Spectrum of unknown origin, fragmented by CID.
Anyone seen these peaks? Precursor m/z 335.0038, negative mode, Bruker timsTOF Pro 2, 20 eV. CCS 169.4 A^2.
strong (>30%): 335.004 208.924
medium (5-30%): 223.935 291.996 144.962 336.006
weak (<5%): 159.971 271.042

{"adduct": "[M-H]-", "fragments": "291.996 C11H12Cl2NO2S-; 223.935 C6H4Cl2NO2S-; 208.924 C6H3Cl2O2S-; 144.962 C6H3Cl2-", "formula": "C12H14Cl2N2O3S", "smiles": "CC1CN(S(=O)(=O)c2ccc(Cl)c(Cl)c2)CC1C(N)=O", "name": "(3S,4S)-1-(3,4-dichlorobenzenesulfonyl)-4-methylpyrrolidine-3-carboxamide"}
